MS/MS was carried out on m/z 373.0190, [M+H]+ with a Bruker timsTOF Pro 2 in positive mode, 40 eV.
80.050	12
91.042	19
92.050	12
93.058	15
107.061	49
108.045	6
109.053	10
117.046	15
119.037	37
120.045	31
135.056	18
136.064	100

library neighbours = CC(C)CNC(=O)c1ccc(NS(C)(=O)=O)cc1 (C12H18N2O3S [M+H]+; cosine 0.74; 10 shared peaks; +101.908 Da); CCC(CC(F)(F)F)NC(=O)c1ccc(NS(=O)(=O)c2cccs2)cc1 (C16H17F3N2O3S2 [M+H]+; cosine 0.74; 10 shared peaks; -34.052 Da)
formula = C15H14Cl2N2O3S
fragments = 136.064 C7H8N2O+, 135.056 C7H7N2O+, 120.045 C7H6NO+, 107.061 C6H7N2+, 91.042 C6H5N+
smiles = Cc1cc(Cl)c(C)c(S(=O)(=O)Nc2cccc(C(N)=O)c2)c1Cl
